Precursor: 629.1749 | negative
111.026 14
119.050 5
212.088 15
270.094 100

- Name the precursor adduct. [2M-H]-
- What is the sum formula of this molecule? C17H14FNO4
- Proposed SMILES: O=C(O)C1CN(C(=O)COc2ccc(F)cc2)c2ccccc21
- Instrument: Bruker timsTOF Pro 2
- Energy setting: 40 eV
- CCS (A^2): 235.1
